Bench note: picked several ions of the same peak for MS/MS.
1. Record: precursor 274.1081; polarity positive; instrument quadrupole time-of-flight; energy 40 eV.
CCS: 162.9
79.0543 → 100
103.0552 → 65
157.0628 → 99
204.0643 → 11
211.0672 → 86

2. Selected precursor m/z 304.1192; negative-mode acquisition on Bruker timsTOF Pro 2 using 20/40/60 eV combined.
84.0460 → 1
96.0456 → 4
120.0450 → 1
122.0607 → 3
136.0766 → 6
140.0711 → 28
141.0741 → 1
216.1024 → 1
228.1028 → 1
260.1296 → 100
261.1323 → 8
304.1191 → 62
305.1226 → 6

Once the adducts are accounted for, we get 305.1270 from 274.1081 as [M+H-CH3OH]+, 305.1265 from 304.1192 as [M-H]-.
Formula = C16H19NO5
Fragments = from the [M-H]- precursor, 260.1296 C15H18NO3-; 140.0711 C7H10NO2-; 136.0766 C8H10NO-; 96.0456 C5H6NO-
Smiles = C(=O)(Nc1cc(COC)cc(C(=O)O)c1)C1CC2CCC1O2
